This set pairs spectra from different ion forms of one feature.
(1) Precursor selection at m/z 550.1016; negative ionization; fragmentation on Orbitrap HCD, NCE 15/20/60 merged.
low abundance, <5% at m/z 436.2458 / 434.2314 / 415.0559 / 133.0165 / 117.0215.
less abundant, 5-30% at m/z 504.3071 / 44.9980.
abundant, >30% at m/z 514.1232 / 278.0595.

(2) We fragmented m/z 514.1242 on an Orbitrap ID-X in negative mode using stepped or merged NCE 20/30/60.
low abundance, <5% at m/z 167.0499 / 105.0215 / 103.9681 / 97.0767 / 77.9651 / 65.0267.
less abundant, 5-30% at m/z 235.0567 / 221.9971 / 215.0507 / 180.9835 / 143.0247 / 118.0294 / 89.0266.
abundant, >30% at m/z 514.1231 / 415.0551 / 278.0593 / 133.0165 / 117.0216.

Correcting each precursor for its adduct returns 515.1322 from 550.1016 as [M+Cl]-, 515.1315 from 514.1242 as [M-H]-.
formula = C25H23F2N3O5S
fragments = from the [M+Cl]- precursor, 514.1232 C25H22F2N3O5S-
smiles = CC(C)(C)NC(=O)NS(=O)(=O)c1cc(C#N)ccc1Oc1cccc(-c2ccc(OC(F)F)cc2)c1
